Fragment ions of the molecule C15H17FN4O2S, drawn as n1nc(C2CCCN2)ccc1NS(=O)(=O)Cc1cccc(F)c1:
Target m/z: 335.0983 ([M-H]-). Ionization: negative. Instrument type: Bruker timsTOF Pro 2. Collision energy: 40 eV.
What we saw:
63.962 46
92.051 36
93.044 2
94.040 13
95.031 25
131.059 9
131.062 14
134.084 12
139.019 14
163.099 100
170.991 7
180.039 6
335.098 15
CCS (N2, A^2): 179.1
